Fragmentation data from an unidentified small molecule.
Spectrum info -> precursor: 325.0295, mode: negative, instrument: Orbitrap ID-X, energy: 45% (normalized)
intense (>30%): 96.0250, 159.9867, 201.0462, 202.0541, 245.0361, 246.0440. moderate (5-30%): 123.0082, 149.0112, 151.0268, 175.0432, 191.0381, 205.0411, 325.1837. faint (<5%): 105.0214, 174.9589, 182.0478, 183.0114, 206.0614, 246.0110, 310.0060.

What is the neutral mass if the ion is [M-H]-? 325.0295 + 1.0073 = 326.0368 Da.
Searched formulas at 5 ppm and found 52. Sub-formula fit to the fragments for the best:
C9H16ClN4O3PS -0.5 ppm, 100%
C8H12ClFN6O3S +1.1 ppm, 100%
C13H11FN2O5S -1.5 ppm, 100%
Tied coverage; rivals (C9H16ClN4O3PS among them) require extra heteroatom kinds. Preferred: C13H11FN2O5S, -1.5 ppm, RDBE 9.
Going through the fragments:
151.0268 C7H5NO3-, loss of C6H5FNO2S
149.0112 C7H3NO3-, loss of C6H7FNO2S
105.0214 C6H3NO-, loss of C7H7FNO4S
96.0250 C5H3FN-, loss of C8H7NO5S
Here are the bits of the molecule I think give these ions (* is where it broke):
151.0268 *Nc1cc(C(=O)O)ccc1O*
149.0112 *Nc1cc(C(=O)O)ccc1O*
96.0250 *c1cncc(F)c1
Hence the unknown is COc1ccc(C(=O)O)cc1NS(=O)(=O)c1cncc(F)c1, corresponding to C13H11FN2O5S.
